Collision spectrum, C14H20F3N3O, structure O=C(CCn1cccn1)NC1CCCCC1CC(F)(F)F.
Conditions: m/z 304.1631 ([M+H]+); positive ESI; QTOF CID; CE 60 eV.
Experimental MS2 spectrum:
strong (>30%): 69.046 [C3H5N2+] 72.045 [C3H6NO+] 81.071 [C6H9+] 103.036 [C5H5F2+] 97.045 [C6H6F+] 123.042 [C5H6F3+]
medium (5-30%): 79.055 125.077 77.021 [C3H3F2+] 77.039 123.059 [C8H8F+] 117.052 [C6H7F2+] 105.071 83.030 137.058 [C6H8F3+] 81.045 109.046 145.083 [C8H11F2+] 85.046 [C5H6F+]
weak (<5%): 110.053
